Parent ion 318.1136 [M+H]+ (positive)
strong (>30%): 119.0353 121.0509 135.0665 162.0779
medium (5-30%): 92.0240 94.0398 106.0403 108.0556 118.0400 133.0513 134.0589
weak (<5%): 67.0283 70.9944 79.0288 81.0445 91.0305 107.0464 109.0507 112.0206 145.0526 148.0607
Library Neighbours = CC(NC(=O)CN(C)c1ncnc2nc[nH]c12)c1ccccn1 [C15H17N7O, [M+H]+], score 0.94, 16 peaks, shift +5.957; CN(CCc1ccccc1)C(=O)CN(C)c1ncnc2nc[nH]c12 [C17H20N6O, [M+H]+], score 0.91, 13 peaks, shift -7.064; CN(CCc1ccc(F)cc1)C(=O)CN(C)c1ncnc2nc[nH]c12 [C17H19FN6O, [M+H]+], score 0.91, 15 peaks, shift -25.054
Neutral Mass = 317.1059
Formula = C13H15N7OS
Fragments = 162.0779 C7H8N5+; 121.0509 C5H5N4+; 119.0353 C5H3N4+
Smiles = Cc1nc(CNC(=O)CN(C)c2ncnc3nc[nH]c23)cs1
Instrument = Bruker timsTOF Pro 2
Collision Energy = 60 eV
Ccs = 175.0
